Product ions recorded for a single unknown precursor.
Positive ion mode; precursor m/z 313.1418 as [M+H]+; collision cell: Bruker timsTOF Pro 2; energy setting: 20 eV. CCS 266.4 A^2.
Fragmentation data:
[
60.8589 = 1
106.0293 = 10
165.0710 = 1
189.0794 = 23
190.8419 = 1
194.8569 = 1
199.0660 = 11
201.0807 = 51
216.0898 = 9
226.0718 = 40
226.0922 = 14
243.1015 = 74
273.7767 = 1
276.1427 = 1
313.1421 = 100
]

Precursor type [M+H]+; M(neutral) = 313.1418 - 1.0073 = 312.1345 Da.
For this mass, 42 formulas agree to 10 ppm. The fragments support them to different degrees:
C12H17FN6O3 -0.3 ppm, 76%
C14H21ClN4O2 -2.5 ppm, 75%
C15H16N6O2 +3.4 ppm, 92%
C10H17ClN10 +6.1 ppm, 70%
C10H16F4N6O +7.5 ppm, 74%
Since C15H16N6O2 explains more fragment intensity than any rival, it was chosen (+3.4 ppm, RDBE 11).
Peak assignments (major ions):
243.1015 C11H11N6O+, loss of C4H6O
216.0898 C10H10N5O+, loss of C5H7NO
189.0794 C9H9N4O+, loss of C6H8N2O
106.0293 C6H4NO+, loss of C9H13N5O
Fragmentation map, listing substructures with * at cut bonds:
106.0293 *C(=O)c1ccncc1
Name: N-{1-[(5-propyl-1,2,4-oxadiazol-3-yl)methyl]-1H-pyrazol-4-yl}pyridine-4-carboxamide; Formula: C15H16N6O2; SMILES: CCCc1nc(Cn2cc(NC(=O)c3ccncc3)cn2)no1
A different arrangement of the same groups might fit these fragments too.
